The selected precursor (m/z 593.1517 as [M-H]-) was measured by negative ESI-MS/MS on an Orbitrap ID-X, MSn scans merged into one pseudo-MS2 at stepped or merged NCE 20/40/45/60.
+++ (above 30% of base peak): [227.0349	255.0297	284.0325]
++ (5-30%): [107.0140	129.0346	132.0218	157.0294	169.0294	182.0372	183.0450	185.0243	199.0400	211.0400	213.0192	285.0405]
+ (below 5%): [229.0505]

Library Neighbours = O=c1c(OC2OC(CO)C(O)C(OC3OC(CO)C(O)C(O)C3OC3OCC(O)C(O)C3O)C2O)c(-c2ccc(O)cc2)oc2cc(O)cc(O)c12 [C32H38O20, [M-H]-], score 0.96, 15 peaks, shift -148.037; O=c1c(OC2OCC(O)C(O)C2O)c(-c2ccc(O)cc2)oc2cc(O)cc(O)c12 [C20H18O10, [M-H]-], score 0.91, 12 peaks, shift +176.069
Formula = C27H30O15
Class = Flavonoids
Np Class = Shikimates and Phenylpropanoids / Flavonoids
Name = Kaempferol-3-O-glucosyl(1-2)rhamnoside
Smiles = CC1OC(Oc2c(-c3ccc(O)cc3)oc3cc(O)cc(O)c3c2=O)C(OC2OC(CO)C(O)C(O)C2O)C(O)C1O
